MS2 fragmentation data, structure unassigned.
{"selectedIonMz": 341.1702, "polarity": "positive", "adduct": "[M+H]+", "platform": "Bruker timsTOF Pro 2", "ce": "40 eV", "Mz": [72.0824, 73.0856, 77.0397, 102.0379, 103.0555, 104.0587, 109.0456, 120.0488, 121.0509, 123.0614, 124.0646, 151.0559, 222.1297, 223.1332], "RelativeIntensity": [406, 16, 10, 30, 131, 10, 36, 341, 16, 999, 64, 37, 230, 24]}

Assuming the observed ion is [M+H]+, M is 341.1702 - 1.0073 = 340.1629 Da.
Mass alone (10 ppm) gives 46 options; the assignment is C17H25FN2O2S, error +2.5 ppm, RDBE 6.
Key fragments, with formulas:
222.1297 C13H17FNO+, loss of C4H9NOS
151.0559 C9H8FO+, loss of C8H18N2OS
123.0614 C8H8F+, loss of C9H18N2O2S
120.0488 C4H10NOS+, loss of C13H16FNO
72.0824 C4H10N+, loss of C13H16FNO2S
Identified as CC(C)(CNC(=O)CCc1cccc(F)c1)N1CCS(=O)CC1 (molecular formula C17H25FN2O2S).
Alternative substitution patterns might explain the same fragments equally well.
